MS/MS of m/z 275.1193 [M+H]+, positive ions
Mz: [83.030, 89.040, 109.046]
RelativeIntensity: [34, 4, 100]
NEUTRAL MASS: 274.1118
FORMULA: C15H15FN2O2
DIAGNOSTIC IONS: 109.046 = fluorobenzyl
SMILES: O=C(CO)Nc1cccc(NCc2ccc(F)cc2)c1
INSTRUMENT: Bruker timsTOF Pro 2
COLLISION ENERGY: 60 eV
CCS: 167.8
